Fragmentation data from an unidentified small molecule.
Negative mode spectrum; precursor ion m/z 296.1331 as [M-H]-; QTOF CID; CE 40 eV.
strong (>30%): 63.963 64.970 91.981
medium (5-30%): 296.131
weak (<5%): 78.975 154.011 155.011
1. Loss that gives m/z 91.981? C14H20O
2. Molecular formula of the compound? C15H23NO3S
3. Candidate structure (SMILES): O=S(=O)(Cc1ccccc1)NCC1(CCO)CCCC1
